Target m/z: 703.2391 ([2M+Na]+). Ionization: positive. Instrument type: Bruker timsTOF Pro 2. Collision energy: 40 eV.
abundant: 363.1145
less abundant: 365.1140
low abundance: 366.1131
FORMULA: C19H20N2O2S
